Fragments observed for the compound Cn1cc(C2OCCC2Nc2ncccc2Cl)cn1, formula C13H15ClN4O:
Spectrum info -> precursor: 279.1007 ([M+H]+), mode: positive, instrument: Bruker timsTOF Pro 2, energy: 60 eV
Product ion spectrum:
76.019 0.238 = C5H2N+,
80.050 0.205 = C5H6N+,
95.061 1.000 = C5H7N2+,
105.045 0.263 = C6H5N2+,
111.996 0.999 = C5H3ClN+,
118.053 0.299 = C7H6N2+,
141.022 0.290 = C6H6ClN2+,
204.033 0.494 = C10H7ClN3+
